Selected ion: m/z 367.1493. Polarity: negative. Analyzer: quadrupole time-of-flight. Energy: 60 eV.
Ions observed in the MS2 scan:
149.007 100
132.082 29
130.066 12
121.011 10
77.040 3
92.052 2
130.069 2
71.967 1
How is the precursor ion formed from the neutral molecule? [M-H]-. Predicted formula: C21H24N2O2S. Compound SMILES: CC(C)NC(=O)CSc1ccccc1C(=O)Nc1ccc2c(c1)CCC2.
